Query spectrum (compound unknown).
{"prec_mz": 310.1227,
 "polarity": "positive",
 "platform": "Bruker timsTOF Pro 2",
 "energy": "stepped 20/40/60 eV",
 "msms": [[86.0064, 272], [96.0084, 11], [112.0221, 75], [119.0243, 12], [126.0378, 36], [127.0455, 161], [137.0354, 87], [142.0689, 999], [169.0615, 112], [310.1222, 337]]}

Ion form [M+H]+; neutral M computed as 310.1227 - 1.0073 = 309.1154.
10 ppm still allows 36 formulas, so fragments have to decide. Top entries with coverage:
C11H20FN3O4S -1.4 ppm, 94%
C14H19N3O3S +2.3 ppm, 100%
C12H21F2N3S2 +3.0 ppm, 94%
C9H20ClN7OS +5.1 ppm, 99%
C9H17F2N7OS -9.4 ppm, 94%
Candidate C14H19N3O3S preferred (+2.3 ppm, RDBE 7); candidates such as C9H20ClN7OS achieve the same coverage only with more heteroatom kinds.
Fragment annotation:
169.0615 C7H9N2O3+, loss of C7H11NS
142.0689 C7H12NS+, loss of C7H8N2O3
137.0354 C6H5N2O2+, loss of C8H15NOS
127.0455 C6H9NS+, loss of C8H11N2O3
126.0378 C6H8NS+, loss of C8H12N2O3
86.0064 C3H4NS+, loss of C11H16N2O3
Putative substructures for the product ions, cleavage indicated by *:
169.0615 *C1NC(=O)NC(C)=C1C(=O)OC
142.0689 *c1cnc(C(C)(C)C)s1
137.0354 *C(=O)C1=C(C)NC(=O)NC1*
86.0064 *c1cnc(*)s1
Result: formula C14H19N3O3S, SMILES COC(=O)C1=C(C)NC(=O)NC1c1cnc(C(C)(C)C)s1
